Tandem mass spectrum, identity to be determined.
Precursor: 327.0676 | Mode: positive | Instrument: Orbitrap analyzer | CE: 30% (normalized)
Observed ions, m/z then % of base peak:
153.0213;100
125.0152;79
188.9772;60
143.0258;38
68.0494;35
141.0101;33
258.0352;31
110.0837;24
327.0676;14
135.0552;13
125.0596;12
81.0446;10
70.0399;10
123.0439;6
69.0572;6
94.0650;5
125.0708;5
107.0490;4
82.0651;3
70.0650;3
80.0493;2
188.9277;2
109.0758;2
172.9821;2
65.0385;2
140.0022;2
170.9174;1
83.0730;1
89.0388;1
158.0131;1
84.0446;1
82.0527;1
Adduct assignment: [M+H]+
How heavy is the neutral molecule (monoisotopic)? 326.0604
Can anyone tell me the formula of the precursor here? C13H16ClN4O2S+
Annotate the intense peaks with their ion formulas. 258.0352 C11H13ClNO2S+, 188.9772 C7H6ClO2S+, 125.0152 C7H6Cl+, 81.0446 C4H5N2+, 68.0494 C4H6N+
Formula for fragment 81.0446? C4H5N2+
What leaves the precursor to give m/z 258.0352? C2H3N3
Signature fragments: 125.0152 = chlorobenzyl; 70.0650 = pyrrolinium (proline/pyrrolidine immonium)
Identify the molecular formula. C13H15ClN4O2S
How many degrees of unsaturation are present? 8
Which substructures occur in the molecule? sulfonamide, benzene ring, pyrrolidine, aryl chloride
Propose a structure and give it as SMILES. O=S(=O)(c1cc(Cl)ccc1C)N1CCC(n2ccnn2)C1
